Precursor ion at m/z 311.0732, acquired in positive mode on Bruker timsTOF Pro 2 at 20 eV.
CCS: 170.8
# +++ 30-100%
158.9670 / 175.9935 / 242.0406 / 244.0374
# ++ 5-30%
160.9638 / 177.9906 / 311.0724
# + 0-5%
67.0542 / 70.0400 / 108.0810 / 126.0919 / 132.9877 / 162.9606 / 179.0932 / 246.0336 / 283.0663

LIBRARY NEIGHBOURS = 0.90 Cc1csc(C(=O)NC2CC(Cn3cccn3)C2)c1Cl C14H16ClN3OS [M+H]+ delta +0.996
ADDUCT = [M+H]+
FORMULA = C13H15ClN4OS
GROUPS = amide, thiophene, aryl chloride
SMILES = Cc1csc(C(=O)NC2CC(Cn3ccnn3)C2)c1Cl
NAME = 3-chloro-4-methyl-N-{3-[(1H-1,2,3-triazol-1-yl)methyl]cyclobutyl}thiophene-2-carboxamide
